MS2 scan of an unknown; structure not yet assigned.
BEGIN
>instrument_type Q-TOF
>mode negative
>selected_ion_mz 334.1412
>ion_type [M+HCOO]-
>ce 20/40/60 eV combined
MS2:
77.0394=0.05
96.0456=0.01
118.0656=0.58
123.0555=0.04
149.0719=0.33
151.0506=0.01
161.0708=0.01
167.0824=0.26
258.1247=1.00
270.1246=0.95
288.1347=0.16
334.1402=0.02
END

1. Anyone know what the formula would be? C15H19N3O3
2. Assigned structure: c1(CNC(=O)NC(CO)c2ccccc2)c(C)noc1C
